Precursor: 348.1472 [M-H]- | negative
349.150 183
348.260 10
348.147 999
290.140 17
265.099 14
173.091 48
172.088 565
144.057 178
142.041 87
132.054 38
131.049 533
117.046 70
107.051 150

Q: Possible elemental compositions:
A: C14H22F3N5S (-0.9 ppm), C16H20FN5O3 (-1.6 ppm), C19H19N5O2 (+1.7 ppm), C13H26F3NO4S (+2.9 ppm), C11H23N7O4S (+3.6 ppm); 55 CHNOPSFCl formulas within 10 ppm
Q: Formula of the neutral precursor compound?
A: C19H19N5O2
Q: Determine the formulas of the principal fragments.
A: 142.041 C8H4N3-, 131.049 C9H7O-, 107.051 C7H7O-
Q: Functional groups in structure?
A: amide; benzene ring
Q: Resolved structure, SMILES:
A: c1cccc(NC(=O)COc2ccc(C)cc2)c1-c1nnnn1C1CC1
Q: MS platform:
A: Bruker timsTOF Pro 2
Q: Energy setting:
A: stepped 20/40/60 eV
Q: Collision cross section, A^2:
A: 181.6
